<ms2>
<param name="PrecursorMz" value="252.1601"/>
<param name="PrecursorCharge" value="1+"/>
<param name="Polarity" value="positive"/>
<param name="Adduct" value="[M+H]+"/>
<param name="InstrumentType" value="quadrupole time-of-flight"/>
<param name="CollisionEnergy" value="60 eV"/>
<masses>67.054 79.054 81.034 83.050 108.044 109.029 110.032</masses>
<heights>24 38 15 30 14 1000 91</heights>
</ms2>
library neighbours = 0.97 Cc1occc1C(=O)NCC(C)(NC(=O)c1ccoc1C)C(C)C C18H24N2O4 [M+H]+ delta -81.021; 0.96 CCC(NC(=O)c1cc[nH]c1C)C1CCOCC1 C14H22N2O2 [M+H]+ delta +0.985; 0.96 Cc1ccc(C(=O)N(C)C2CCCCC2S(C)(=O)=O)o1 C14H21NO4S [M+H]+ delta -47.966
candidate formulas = C11H22FNO4 (-1.8 ppm), C14H21NO3 (+2.7 ppm), C12H23F2NS (+3.6 ppm), C8H22N5O2P (+6.8 ppm), C7H18FN7O2 (+8.8 ppm); 8 CHNOPSFCl formulas within 10 ppm
formula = C14H21NO3
fragments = 109.029 C6H5O2+, 83.050 C5H7O+, 79.054 C6H7+
rdbe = 5
smiles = o1c(C)ccc1C(=O)NC(CC)C1CCOCC1
name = 5-methyl-N-[1-(oxan-4-yl)propyl]furan-2-carboxamide
